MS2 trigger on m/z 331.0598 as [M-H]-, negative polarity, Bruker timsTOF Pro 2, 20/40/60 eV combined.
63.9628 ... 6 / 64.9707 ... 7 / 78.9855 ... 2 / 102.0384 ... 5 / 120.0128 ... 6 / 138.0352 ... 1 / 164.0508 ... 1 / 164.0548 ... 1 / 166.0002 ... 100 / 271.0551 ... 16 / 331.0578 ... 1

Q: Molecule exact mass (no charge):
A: 332.0665
Q: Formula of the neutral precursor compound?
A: C13H17FN2O3S2
Q: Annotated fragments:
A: 271.0551 C11H12FN2O3S-, 166.0002 C4H8NO2S2-, 64.9707 HO2S-
Q: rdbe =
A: 6
Q: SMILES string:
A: O=C(NCCS(=O)(=O)N1CCSCC1)c1ccc(F)cc1
